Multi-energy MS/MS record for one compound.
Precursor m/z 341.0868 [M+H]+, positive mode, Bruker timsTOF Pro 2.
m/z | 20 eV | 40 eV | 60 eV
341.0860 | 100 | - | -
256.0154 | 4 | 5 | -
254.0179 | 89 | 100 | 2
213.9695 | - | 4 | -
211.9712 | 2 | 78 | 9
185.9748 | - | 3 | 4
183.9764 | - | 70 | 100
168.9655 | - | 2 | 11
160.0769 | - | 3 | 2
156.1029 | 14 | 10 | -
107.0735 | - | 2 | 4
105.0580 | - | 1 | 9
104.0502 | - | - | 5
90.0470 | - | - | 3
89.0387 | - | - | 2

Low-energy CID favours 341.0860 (C15H22BrN2O2+), whereas high-energy CID favours 183.9764 (C7H7BrN+).
1. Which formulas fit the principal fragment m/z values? 254.0179 C11H13BrNO+; 211.9712 C8H7BrNO+; 183.9764 C7H7BrN+; 168.9655 C7H6Br+; 156.1029 C8H14NO2+
2. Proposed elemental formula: C15H21BrN2O2
3. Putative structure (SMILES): Cc1cc(Br)ccc1NC(=O)CCCN1CCOCC1
